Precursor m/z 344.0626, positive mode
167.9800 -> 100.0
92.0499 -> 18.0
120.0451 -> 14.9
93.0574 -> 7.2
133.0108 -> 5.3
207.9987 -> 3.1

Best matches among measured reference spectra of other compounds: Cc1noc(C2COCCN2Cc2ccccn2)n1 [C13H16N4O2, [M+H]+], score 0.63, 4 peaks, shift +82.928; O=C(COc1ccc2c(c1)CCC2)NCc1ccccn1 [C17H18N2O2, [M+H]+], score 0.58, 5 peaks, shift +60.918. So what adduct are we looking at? [M+H]+. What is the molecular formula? C17H14ClN3OS. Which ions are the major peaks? 120.0451 C7H6NO+, 93.0574 C6H7N+, 92.0499 C6H6N+. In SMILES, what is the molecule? O=C(Cc1cccnc1)NCc1nc(-c2ccc(Cl)cc2)cs1. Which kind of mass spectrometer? Bruker timsTOF Pro 2. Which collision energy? 60 eV. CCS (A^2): 171.4.
